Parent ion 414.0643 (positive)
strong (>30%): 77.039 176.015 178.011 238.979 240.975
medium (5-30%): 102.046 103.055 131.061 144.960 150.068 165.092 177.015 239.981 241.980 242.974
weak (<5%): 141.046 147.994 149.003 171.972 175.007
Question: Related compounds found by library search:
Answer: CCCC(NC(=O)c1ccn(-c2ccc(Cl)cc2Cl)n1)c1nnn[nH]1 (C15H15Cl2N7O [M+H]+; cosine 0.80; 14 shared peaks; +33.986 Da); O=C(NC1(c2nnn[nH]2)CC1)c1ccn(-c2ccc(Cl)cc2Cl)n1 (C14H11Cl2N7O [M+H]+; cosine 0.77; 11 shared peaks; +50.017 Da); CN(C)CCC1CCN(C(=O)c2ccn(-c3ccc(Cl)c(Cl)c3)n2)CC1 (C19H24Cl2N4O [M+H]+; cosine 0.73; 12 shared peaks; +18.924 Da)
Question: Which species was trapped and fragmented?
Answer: [M+H]+
Question: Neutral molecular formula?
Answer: C18H13Cl2N7O
Question: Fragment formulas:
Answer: 238.979 C10H5Cl2N2O+, 144.960 C6H3Cl2+, 141.046 C9H5N2+, 77.039 C6H5+
Question: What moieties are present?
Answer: amide; benzene ring; pyrazole; aryl chloride
Question: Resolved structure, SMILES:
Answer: O=C(NC(c1ccccc1)c1nn[nH]n1)c1ccn(-c2ccc(Cl)cc2Cl)n1
Question: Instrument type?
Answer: Bruker timsTOF Pro 2
Question: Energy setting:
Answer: 60 eV
Question: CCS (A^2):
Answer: 199.0
